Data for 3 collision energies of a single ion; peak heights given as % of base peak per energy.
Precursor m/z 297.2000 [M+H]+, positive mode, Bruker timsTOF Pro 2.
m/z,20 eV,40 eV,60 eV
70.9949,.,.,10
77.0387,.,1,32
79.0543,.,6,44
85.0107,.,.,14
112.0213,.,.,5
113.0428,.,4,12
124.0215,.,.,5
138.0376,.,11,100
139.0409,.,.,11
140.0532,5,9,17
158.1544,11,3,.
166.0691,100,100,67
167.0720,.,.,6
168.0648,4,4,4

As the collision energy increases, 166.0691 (C9H12NS+) gives way to 138.0376 (C7H8NS+) as the dominant ion.
Q: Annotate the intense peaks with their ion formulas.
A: 166.0691 C9H12NS+, 158.1544 C9H20NO+, 140.0532 C7H10NS+, 138.0376 C7H8NS+, 79.0543 C6H7+
Q: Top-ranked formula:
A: C16H28N2OS
Q: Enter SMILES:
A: CC(C)CCC(CO)NC(C)c1nc2c(s1)CCCC2
Q: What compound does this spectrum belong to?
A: 5-methyl-2-{[1-(4,5,6,7-tetrahydro-1,3-benzothiazol-2-yl)ethyl]amino}hexan-1-ol
